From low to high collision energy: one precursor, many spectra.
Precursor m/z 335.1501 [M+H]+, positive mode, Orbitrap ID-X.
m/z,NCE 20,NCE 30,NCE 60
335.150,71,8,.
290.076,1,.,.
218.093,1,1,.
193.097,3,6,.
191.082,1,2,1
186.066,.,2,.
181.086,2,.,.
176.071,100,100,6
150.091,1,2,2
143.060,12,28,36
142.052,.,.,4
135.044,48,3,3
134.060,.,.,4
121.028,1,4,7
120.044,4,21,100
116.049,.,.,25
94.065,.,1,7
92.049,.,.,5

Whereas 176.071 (C10H10NO2+) is the most intense fragment under gentle conditions, 120.044 (C7H6NO+) prevails under harsh ones.
Assigned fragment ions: 176.071 C10H10NO2+; 143.060 C9H7N2+; 120.044 C7H6NO+; 116.049 C8H6N+. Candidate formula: C19H18N4O2. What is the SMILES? CCC(=O)Nc1ccc(C(=O)NN=Cc2c[nH]c3ccccc23)cc1.
